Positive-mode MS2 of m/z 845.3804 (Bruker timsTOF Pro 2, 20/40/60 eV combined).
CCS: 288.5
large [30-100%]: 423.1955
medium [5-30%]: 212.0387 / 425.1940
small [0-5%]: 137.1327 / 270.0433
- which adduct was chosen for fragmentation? [2M+H]+
- Monoisotopic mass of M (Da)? 422.1875
- Formula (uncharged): C21H30N2O5S
- 2D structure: CN(C)S(=O)(=O)c1ccc(C(=O)OCC(=O)N2CC3(C)CC2CC(C)(C)C3)cc1
